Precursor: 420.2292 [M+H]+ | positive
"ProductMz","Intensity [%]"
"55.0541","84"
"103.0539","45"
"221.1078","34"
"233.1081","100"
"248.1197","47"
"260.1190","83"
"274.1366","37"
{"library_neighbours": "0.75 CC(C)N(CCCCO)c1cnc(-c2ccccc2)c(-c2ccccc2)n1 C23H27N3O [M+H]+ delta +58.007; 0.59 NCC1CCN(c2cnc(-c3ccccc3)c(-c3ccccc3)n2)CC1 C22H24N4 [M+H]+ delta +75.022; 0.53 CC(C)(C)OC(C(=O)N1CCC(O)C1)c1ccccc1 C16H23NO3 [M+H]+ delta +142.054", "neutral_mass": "419.2209", "formula": "C25H29N3O3", "class": "Organonitrogen compounds / Amines", "smiles": "C(C)(C)N(CCCCOCC(=O)O)c1cnc(-c2ccccc2)c(-c2ccccc2)n1", "instrument": "Orbitrap ID-X", "collision_energy": "60% (normalized)"}
